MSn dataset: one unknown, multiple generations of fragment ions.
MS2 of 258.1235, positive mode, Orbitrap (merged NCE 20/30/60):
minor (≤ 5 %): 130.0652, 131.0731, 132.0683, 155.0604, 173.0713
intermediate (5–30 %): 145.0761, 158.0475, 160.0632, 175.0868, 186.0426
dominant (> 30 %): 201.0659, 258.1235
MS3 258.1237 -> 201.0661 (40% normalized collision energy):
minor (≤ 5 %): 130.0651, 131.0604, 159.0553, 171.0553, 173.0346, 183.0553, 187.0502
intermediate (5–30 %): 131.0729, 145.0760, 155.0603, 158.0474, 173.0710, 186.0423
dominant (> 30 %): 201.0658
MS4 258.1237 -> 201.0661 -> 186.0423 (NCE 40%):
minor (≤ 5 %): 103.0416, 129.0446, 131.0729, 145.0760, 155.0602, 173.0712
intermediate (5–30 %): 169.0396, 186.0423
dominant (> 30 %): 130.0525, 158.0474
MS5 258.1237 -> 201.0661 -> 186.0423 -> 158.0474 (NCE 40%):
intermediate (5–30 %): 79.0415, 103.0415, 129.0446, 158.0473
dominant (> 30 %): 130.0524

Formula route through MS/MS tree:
C14H16N3O2+ -(C3H7N)-> C11H9N2O2+ -(CH3)-> C10H6N2O2+ -(CO)-> C9H6N2O+
Question: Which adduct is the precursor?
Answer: [M+H]+
Question: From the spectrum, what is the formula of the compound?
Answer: C14H15N3O2
Question: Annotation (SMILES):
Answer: Cn1c(=O)ccc2ccc(NC(=O)NC3CC3)cc21
